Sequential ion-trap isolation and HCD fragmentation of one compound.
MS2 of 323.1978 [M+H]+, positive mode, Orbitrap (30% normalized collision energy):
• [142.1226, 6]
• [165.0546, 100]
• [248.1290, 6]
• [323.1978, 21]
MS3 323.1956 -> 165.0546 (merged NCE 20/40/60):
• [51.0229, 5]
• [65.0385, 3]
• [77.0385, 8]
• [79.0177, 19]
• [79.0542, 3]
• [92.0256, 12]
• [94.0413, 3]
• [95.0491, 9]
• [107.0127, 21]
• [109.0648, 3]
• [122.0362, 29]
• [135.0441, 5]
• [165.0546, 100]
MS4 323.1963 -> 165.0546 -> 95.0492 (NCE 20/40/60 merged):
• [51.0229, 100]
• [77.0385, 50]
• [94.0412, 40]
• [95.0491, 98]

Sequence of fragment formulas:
C17H27N2O4+ -(C8H18N2O)-> C9H9O3+ -(C3H2O2)-> C6H7O+
{"formula": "C17H26N2O4", "smiles": "COCCN1CCC(NC(=O)c2ccc(OC)cc2OC)CC1"}
